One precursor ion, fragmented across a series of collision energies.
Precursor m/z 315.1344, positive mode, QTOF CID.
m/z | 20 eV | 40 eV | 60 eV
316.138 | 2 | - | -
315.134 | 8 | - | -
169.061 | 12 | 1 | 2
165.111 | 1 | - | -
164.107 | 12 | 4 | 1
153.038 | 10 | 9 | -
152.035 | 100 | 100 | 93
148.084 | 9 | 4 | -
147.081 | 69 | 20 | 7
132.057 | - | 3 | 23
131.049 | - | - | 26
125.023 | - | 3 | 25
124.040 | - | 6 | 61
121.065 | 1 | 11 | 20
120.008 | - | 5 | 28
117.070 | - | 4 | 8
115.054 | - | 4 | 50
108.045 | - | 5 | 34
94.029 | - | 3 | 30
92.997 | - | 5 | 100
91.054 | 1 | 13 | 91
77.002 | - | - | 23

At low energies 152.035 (C7H6NO3+) dominates the spectrum; 92.997 (C5HO2+) does so at high energies.
adduct	[M+H]+
fragments	169.061 C7H9N2O3+, 164.107 C10H14NO+, 152.035 C7H6NO3+, 147.081 C10H11O+, 132.057 C9H8O+, 131.049 C9H7O+, 124.040 C6H6NO2+, 121.065 C8H9O+
formula	C17H18N2O4
smiles	COc1cccc(C2CC2NC(=O)c2c[nH]c(=O)cc2OC)c1
name	rac-4-methoxy-N-[(1R,2S)-2-(3-methoxyphenyl)cyclopropyl]-6-oxo-1,6-dihydropyridine-3-carboxamide
